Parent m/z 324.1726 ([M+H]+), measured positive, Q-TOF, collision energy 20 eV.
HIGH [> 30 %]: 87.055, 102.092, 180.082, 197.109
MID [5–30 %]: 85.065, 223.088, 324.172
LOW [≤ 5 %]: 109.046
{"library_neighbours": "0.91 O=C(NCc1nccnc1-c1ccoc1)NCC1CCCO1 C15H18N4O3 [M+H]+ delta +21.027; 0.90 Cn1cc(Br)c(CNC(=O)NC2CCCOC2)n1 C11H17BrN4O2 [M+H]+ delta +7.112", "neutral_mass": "323.1645", "formula": "C16H22FN3O3", "fragments": "223.088 C11H12FN2O2+; 197.109 C10H14FN2O+; 180.082 C10H11FNO+; 102.092 C5H12NO+; 87.055 C3H7N2O+; 85.065 C5H9O+", "rdbe": "7", "smiles": "O=C(Cc1ccc(F)cc1)NCCNC(=O)NCC1CCCO1"}
